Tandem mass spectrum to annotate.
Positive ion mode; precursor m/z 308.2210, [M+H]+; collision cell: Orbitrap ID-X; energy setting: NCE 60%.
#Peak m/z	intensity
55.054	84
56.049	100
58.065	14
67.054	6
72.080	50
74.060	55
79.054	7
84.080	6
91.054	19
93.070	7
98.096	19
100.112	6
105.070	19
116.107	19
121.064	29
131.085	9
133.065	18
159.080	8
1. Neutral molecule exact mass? 307.2147
2. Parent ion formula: C18H30NO3+
3. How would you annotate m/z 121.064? C8H9O+
4. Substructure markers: 91.054 = benzyl/tropylium
5. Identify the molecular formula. C18H29NO3
6. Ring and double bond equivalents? 5
7. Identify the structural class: Benzenoids > Phenols > Tyrosols and derivatives
8. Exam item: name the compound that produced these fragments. Levobetaxolol
9. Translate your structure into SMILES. CC(C)NCC(O)COc1ccc(CCOCC2CC2)cc1
